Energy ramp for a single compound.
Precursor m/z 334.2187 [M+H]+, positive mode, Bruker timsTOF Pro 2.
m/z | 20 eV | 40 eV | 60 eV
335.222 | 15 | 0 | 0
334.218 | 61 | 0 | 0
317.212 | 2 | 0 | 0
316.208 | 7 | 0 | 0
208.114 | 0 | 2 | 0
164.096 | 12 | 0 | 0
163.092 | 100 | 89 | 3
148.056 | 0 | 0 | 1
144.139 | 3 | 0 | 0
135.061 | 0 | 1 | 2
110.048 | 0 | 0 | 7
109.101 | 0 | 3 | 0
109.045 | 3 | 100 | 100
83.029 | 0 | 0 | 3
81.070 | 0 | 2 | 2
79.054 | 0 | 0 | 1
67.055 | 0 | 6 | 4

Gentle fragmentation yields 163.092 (C11H12F+) as the main ion, while stronger fragmentation makes 109.045 (C7H6F+) the main ion.
Question: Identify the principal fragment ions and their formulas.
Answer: 163.092 C11H12F+; 109.045 C7H6F+
Question: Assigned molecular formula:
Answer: C20H28FNO2
Question: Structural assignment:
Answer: C1CCC(CNC(=O)C2(c3ccccc3F)CCCC2)CC1CO
